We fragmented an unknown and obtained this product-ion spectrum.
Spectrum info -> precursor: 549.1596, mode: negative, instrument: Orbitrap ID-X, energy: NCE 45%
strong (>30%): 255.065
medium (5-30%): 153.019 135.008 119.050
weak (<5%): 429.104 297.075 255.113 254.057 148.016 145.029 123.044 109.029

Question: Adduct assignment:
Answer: [M-H]-
Question: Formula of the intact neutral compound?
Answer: C26H30O13
Question: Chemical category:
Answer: Phenylpropanoids and polyketides / Flavonoids
Question: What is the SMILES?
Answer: O=C(C=Cc1ccc(O)cc1)c1ccc(OC2OC(CO)C(O)C(O)C2OC2OCC(O)(CO)C2O)cc1O
Question: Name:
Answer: Licraside
Question: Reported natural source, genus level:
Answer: Glycyrrhiza
